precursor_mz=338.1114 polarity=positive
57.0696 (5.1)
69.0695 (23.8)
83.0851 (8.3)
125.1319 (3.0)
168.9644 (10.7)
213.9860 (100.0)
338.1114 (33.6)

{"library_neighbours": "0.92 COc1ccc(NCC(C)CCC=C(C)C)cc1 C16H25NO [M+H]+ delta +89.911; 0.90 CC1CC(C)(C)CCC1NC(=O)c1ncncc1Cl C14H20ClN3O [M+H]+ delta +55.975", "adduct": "[M+H]+", "formula": "C17H24BrNO", "diagnostic_ions": "57.0696 = butyl cation", "rdbe": "6", "smiles": "CC1CC(NC(=O)Cc2ccc(Br)cc2)CC(C)(C)C1", "instrument": "Orbitrap ID-X", "collision_energy": "30% (normalized)"}
